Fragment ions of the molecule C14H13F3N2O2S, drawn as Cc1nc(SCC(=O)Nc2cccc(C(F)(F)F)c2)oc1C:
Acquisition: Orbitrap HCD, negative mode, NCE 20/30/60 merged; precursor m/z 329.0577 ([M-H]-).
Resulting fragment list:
54.034   2 C3H4N-; 57.975   31 CNS-; 94.029   4 C5H4NO-; 96.045   4 C5H6NO-; 111.056   29; 112.040   2; 126.034   4; 128.017   53 C5H6NOS-; 146.040   4; 160.037   15 C7H5F3N-; 176.998   4; 185.032   18; 186.053   22 C9H7F3N-; 200.032   2; 216.993   6; 255.074   100; 329.057   30 C14H12F3N2O2S-
